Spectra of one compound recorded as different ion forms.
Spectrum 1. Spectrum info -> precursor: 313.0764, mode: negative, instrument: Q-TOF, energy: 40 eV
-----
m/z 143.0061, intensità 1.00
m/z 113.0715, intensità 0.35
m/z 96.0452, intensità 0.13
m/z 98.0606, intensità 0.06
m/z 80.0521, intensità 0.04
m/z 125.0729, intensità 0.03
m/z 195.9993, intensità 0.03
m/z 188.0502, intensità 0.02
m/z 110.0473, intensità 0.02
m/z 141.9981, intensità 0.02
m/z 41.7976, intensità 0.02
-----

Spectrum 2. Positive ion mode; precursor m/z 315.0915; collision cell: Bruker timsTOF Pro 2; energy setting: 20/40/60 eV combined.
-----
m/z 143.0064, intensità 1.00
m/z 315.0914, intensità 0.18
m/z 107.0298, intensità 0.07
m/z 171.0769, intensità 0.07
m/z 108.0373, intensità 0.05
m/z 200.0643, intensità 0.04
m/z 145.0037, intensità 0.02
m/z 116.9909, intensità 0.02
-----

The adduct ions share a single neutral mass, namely 314.0837 from 313.0764 as [M-H]-; 314.0842 from 315.0915 as [M+H]+.
- Best-fit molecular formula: C14H16ClFN2O3
- Major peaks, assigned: from the [M-H]- precursor, 143.0061 C7H5ClF-, 113.0715 C5H9N2O-, 98.0606 C5H8NO-, 96.0452 C5H6NO-
- What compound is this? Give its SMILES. CN(Cc1ccc(F)cc1Cl)C1CCN(CC(=O)O)C1=O
